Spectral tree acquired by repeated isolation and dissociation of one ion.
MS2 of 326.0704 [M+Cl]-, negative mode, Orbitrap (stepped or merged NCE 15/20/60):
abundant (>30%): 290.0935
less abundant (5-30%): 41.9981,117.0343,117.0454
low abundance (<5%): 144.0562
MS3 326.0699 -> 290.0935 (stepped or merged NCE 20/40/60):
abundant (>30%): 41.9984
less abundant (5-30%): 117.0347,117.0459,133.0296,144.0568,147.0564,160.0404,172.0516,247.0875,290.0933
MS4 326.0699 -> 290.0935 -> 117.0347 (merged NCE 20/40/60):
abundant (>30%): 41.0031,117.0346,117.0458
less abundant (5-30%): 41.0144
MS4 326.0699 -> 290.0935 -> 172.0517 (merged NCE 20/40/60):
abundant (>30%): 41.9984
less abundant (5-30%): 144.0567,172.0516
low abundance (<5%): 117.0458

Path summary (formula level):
C17H13ClN3O2- -(ClH)-> C17H12N3O2- -(C9H7N3O)-> C8H5O-
C17H13ClN3O2- -(ClH)-> C17H12N3O2- -(C8H6O)-> C9H6N3O-
{"formula": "C17H13N3O2", "smiles": "O=C(NCc1nc2ccccc2[nH]1)c1coc2ccccc12"}
